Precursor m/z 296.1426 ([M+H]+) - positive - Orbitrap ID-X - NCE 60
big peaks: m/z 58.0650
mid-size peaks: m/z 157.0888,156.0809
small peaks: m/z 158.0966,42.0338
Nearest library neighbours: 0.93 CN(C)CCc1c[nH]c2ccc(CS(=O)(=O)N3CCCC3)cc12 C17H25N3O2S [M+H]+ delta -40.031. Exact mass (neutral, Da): 295.1354. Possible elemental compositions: C14H21N3O2S (-0.4 ppm), C12H15F2N7 (-1.3 ppm), C14H18F5N (-2.1 ppm), C16H22ClNO2 (+4.8 ppm); 10 CHNOPSFCl formulas within 5 ppm. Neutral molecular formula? C14H21N3O2S. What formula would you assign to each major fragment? 157.0888 C11H11N+; 156.0809 C11H10N+; 58.0650 C3H8N+. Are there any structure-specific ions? 58.0650 = dimethyliminium. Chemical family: Tryptamines and derivatives. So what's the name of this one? sumatriptan. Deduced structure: CNS(=O)(=O)Cc1ccc2[nH]cc(CCN(C)C)c2c1.
